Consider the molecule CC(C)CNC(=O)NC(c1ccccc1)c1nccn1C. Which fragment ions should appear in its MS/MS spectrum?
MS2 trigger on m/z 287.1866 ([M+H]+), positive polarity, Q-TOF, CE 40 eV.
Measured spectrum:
strong (>30%): 171.092 [C11H11N2+]
medium (5-30%): 130.066 170.084 [C11H10N2+]
weak (<5%): 103.055 144.081
